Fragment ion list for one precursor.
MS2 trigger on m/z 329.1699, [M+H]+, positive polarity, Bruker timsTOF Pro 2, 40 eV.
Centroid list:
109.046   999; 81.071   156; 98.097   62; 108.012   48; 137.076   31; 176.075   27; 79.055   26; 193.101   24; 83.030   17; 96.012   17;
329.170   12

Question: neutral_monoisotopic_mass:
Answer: 328.1621
Question: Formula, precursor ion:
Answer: C16H26FN2O2S+
Question: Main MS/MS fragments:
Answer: 109.046 C7H6F+, 98.097 C6H12N+, 81.071 C6H9+
Question: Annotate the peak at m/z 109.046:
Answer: C7H6F+
Question: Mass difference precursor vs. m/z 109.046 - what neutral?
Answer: C9H20N2O2S
Question: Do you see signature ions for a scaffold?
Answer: 109.046 = fluorobenzyl
Question: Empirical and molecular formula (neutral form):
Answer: C16H25FN2O2S
Question: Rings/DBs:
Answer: 5
Question: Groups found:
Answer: secondary amine; sulfonamide; benzene ring; aryl fluoride
Question: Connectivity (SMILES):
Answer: N(C1CCCC1CNC(C)Cc1ccccc1F)S(C)(=O)=O
